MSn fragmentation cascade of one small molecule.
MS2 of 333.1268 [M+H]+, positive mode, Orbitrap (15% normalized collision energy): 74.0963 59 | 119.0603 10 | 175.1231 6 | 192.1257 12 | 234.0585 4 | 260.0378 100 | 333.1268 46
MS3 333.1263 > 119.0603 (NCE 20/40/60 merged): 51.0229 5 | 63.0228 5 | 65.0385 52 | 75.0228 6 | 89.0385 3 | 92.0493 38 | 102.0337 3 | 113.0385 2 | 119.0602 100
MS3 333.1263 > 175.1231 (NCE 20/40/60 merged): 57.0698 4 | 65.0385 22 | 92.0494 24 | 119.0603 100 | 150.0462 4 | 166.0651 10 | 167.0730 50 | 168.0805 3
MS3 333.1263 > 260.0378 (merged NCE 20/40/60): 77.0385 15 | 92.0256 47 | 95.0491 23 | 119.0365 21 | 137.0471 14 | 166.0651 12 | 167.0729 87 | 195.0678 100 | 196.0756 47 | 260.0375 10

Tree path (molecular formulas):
C17H21N2O3S+ -(C10H14O3S)-> C7H7N2+
C17H21N2O3S+ -(C6H6O3S)-> C11H15N2+
C17H21N2O3S+ -(C4H11N)-> C13H10NO3S+
1. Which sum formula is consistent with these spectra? C17H20N2O3S
2. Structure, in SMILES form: CCC(C)NC(=O)c1ccccc1NS(=O)(=O)c1ccccc1
